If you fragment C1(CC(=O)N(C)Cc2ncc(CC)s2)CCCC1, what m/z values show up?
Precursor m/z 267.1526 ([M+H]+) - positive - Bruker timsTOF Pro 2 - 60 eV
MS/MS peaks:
65.039 | 22.0 <C5H5+>
83.086 | 11.6 <C6H11+>
85.011 | 7.9
86.007 | 12.2 <C3H4NS+>
87.027 | 8.9
93.058 | 12.3 <C6H7N+>
97.011 | 14.3 <C5H5S+>
99.014 | 33.1 <C4H5NS+>
99.027 | 100.0
111.014 | 8.9 <C5H5NS+>
114.038 | 88.3 <C5H8NS+>
126.038 | 65.0 <C6H8NS+>
Collision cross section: 166.5
